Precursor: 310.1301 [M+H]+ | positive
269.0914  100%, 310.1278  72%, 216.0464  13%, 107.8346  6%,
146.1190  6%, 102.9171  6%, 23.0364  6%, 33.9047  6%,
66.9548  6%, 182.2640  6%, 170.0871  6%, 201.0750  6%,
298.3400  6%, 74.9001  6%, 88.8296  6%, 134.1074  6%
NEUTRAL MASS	309.1226
CANDIDATE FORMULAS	C8H17ClFN9O (-0.1 ppm), C16H15N5O2 (+0.8 ppm), C13H19ClF3N3 (+2.8 ppm), C10H20ClN5O4 (+7.9 ppm); 30 CHNOPSFCl formulas within 10 ppm
FORMULA	C16H15N5O2
FRAGMENTS	269.0914 C13H11N5O2+
SMILES	C=CCC(NC(=O)c1ccc2n[nH]c(=O)n2c1)c1ccncc1
INSTRUMENT	Bruker timsTOF Pro 2
COLLISION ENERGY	20 eV
CCS	208.2
